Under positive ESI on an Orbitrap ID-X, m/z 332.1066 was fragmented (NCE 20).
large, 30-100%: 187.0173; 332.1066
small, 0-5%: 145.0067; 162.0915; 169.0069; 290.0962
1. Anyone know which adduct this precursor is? [M+H]+
2. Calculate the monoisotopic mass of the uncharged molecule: 331.0991
3. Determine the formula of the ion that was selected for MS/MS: C16H18N3O3S+
4. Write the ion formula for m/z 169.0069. C6H5N2O2S+
5. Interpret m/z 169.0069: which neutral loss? C10H13NO
6. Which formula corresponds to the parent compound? C16H17N3O3S
7. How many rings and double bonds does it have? 10
8. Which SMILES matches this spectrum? COc1cccc2c1N(C(=O)c1csc(NC(C)=O)n1)CCC2
